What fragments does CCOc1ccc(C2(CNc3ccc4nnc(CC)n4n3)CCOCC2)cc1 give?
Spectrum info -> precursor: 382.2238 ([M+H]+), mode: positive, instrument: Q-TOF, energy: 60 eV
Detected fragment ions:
low (below 5%): 77.038 [C6H5+], 91.054 [C7H7+], 133.065 [C9H9O+], 134.059, 145.065 [C10H9O+], 146.073, 147.081 [C10H11O+], 177.100. mid (5-30%): 95.048 [C6H7O+], 107.050 [C7H7O+], 121.057, 135.080 [C9H11O+], 147.067 [C7H7N4+], 176.094 [C8H10N5+]. high (above 30% of base peak): 149.083 [C7H9N4+], 164.093 [C7H10N5+].
CCS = 198.2
